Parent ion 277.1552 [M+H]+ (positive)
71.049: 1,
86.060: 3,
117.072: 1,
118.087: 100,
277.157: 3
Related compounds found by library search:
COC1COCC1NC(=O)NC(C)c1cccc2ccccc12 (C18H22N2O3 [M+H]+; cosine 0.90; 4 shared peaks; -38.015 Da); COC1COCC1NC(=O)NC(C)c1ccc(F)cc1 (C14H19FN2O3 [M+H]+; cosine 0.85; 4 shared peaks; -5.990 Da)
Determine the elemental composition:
C15H20N2O3
Elemental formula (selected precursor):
C15H21N2O3+
Enter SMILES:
COC1COCC1NC(=O)NC1Cc2ccccc2C1
What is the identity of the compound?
rac-1-(2,3-dihydro-1H-inden-2-yl)-3-[(3R,4R)-4-methoxyoxolan-3-yl]urea
Instrument:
Bruker timsTOF Pro 2
Collision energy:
20 eV
CCS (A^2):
160.6
